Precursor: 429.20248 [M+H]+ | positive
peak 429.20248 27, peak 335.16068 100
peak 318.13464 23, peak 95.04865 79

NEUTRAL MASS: 428.1961
FORMULA: C24H24N6O2
SMILES: Cc1ccc(CNC(=O)CCc2nnc3c4cc(-c5ccc(C)c(C)c5)nn4ccn23)o1
INSTRUMENT: Orbitrap ID-X
COLLISION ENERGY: 20% (normalized)
